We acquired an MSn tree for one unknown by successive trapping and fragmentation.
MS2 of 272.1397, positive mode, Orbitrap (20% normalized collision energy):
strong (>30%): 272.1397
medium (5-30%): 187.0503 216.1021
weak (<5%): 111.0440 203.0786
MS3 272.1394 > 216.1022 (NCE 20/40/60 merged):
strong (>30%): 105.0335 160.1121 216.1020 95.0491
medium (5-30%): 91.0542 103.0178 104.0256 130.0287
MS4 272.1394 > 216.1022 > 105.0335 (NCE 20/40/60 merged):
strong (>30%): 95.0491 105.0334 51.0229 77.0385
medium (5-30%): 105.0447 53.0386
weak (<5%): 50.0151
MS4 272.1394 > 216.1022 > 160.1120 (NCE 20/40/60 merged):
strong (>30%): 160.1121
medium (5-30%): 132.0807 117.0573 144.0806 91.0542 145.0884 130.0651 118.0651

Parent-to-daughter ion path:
C15H18N3O2+ -(C2H4N2)-> C13H14NO2+ -(C6H9NO)-> C7H5O+
C15H18N3O2+ -(C2H4N2)-> C13H14NO2+ -(C2O2)-> C11H14N+
1. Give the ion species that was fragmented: [M+H]+
2. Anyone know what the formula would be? C15H17N3O2
3. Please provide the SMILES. Cc1noc(-c2ccc(C(=O)N3CCCCC3)cc2)n1
